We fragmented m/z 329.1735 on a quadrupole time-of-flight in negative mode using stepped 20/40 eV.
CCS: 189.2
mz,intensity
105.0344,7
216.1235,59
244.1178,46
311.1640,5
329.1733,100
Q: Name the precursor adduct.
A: [M-H]-
Q: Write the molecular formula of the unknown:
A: C16H22N6O2
Q: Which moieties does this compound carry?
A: amide, alcohol, aniline nitrogen, piperidine
Q: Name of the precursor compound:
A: N-cyclopropyl-2-hydroxy-2-(1-{2-methyl-[1,2,4]triazolo[1,5-b]pyridazin-6-yl}piperidin-4-yl)acetamide
Q: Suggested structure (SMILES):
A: Cc1nc2ccc(N3CCC(C(O)C(=O)NC4CC4)CC3)nn2n1
